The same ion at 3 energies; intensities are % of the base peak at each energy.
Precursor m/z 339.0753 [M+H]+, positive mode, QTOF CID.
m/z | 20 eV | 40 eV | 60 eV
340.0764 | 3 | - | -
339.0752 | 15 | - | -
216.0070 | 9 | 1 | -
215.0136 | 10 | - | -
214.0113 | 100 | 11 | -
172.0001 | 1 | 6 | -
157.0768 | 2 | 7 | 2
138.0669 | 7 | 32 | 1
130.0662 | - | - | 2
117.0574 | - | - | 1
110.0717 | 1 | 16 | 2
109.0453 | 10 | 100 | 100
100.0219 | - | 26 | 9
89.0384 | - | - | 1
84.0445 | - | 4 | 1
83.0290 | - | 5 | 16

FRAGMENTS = 109.0453 C7H6F+
FORMULA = C14H15FN4OS2
SMILES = O=C(CSc1nnc(NC2CC2)s1)NCc1ccc(F)cc1
